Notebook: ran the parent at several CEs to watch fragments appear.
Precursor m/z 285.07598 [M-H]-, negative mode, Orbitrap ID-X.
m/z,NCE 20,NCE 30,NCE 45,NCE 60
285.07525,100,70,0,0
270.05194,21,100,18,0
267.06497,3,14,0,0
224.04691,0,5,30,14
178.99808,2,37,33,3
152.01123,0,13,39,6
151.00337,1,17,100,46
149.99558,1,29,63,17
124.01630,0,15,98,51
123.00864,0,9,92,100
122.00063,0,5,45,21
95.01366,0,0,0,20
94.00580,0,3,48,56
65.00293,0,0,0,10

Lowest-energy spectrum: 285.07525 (C16H13O5-) on top. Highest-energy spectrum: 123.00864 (C6H3O3-) on top.
Fragments: 270.05194 C15H10O5-; 267.06497 C16H11O4-; 224.04691 C14H8O3-; 178.99808 C8H3O5-; 152.01123 C7H4O4-; 151.00337 C7H3O4-; 149.99558 C7H2O4-; 124.01630 C6H4O3-
Formula: C16H14O5
Smiles: COc1cc2c(cc1O)OC(c1ccccc1)C(O)C2=O
Name: 7-Hydroxy-6-methoxydihydroflavonol
Main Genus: Propolis
